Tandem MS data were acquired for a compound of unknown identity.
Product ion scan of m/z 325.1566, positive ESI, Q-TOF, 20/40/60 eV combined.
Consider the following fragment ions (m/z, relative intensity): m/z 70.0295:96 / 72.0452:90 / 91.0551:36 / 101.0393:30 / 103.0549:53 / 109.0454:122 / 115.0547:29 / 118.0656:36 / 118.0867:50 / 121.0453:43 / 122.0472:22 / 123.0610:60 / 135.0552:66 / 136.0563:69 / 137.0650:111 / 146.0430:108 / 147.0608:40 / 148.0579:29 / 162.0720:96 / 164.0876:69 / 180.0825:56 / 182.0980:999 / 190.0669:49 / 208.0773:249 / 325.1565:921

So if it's [M+H]+, the molecule itself is 325.1566 - 1.0073 = 324.1493 Da.
Of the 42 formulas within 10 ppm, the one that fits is C16H21FN2O4 (+2.4 ppm, RDBE 7).
Main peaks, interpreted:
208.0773 C11H11FNO2+, loss of C5H11NO2
182.0980 C10H13FNO+, loss of C6H9NO3
164.0876 C10H11FN+, loss of C6H11NO4
162.0720 C10H9FN+, loss of C6H13NO4
137.0650 C8H8FN+, loss of C8H14NO4
136.0563 C8H7FN+, loss of C8H15NO4
109.0454 C7H6F+, loss of C9H16N2O4; fluorobenzyl
72.0452 C3H6NO+, loss of C13H16FNO3
70.0295 C3H4NO+, loss of C13H18FNO3
The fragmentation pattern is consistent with C1OCC(OC)C1NC(=O)N1CCOC(c2ccc(F)cc2)C1, formula C16H21FN2O4.
